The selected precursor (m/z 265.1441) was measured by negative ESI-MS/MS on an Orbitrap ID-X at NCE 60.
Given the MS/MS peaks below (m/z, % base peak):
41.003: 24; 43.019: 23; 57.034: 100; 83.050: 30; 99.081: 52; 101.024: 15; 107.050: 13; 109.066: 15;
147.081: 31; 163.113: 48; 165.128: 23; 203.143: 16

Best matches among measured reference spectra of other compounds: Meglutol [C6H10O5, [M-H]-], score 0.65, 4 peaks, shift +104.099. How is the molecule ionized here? [M-H]-. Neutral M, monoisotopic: 266.1518. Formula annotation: C15H22O4. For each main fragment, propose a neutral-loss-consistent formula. 163.113 C11H15O-, 147.081 C10H11O-, 99.081 C6H11O-, 83.050 C5H7O-, 57.034 C3H5O-. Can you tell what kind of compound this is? Prenol lipids / Diterpenoids. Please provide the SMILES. CC1C(=O)CC2C3C(O)CC(C(=O)O)C12CC3(C)C.
